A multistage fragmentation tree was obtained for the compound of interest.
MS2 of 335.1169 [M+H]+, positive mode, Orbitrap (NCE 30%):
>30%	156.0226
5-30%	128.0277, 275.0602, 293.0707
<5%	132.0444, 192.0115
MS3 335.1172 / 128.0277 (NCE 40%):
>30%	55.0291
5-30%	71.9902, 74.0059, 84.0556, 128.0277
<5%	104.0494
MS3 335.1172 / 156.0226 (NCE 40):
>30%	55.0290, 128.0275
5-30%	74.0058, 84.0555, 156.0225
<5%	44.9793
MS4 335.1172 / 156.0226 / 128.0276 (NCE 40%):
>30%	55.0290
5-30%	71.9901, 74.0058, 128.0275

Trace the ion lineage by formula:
C15H19N4O3S+, minus C11H13NO3 gives C4H6N3S+
C15H19N4O3S+, minus C10H13NO2 gives C5H6N3OS+, minus CO gives C4H6N3S+
Elemental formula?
C15H18N4O3S
Connectivity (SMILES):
CC(C)OC(=O)c1cccc(NC(=O)CSc2nncn2C)c1
Proposed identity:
isopropyl 3-({[(4-methyl-4H-1,2,4-triazol-3-yl)sulfanyl]acetyl}amino)benzoate
